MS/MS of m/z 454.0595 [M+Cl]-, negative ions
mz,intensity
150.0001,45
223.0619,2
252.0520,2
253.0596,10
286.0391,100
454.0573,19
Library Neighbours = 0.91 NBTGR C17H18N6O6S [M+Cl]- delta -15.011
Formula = C17H17N5O6S
Precursor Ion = C17H17ClN5O6S-
Fragments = 150.0001 C5H2N4S-
Smiles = O=[N+]([O-])c1ccc(CSc2ncnc3c2ncn3C2OC(CO)C(O)C2O)cc1
Instrument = Orbitrap ID-X
Collision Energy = merged NCE 15/20/60
